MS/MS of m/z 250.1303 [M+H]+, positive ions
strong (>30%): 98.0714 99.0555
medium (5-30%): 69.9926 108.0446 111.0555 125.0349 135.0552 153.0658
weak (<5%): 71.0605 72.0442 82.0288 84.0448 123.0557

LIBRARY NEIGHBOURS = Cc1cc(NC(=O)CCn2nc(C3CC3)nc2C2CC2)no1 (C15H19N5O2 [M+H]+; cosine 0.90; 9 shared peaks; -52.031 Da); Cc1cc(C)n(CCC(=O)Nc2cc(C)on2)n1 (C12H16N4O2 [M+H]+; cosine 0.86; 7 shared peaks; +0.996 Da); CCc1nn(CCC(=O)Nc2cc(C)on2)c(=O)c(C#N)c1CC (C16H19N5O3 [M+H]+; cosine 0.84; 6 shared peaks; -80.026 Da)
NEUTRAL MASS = 249.1226
FORMULA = C11H15N5O2
SMILES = Cc1nc(C)n(CCC(=O)Nc2cc(C)on2)n1
INSTRUMENT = Bruker timsTOF Pro 2
COLLISION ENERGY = 40 eV
CCS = 156.8
